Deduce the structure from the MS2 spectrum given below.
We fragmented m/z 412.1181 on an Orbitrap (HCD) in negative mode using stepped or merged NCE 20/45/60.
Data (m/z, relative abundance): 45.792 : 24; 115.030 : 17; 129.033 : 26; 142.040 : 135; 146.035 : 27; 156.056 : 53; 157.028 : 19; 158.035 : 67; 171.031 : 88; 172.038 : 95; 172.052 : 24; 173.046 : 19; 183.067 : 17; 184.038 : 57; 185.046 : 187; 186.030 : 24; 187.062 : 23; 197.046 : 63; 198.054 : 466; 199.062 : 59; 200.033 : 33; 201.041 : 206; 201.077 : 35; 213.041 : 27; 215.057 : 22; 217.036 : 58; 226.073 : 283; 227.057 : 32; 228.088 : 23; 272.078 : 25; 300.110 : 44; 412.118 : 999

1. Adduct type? [M-H]-
2. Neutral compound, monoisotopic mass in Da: 413.1255
3. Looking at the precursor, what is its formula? C20H19ClN5O3-
4. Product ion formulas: 226.073 C11H8N5O-, 201.041 C9H5N4O2-, 185.046 C9H5N4O-
5. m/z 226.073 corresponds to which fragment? C11H8N5O-
6. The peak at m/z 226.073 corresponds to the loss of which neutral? C9H11ClO2
7. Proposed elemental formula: C20H20ClN5O3
8. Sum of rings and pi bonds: 13
9. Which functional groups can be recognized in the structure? tertiary amine; aniline nitrogen; nitro; benzene ring; piperazine; pyrimidine; aryl chloride
10. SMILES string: CC(c1ccccc1Cl)N1CCN(c2cc3nc[nH]c(=O)c3cc2[N+](=O)[O-])CC1
